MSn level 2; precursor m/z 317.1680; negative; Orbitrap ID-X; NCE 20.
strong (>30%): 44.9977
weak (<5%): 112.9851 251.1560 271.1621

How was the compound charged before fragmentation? [M+HCOO]-
What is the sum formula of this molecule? C14H22F2N2O
Candidate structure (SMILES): CC1(CNC(=O)C23CCCC2NCC3)CC(F)(F)C1
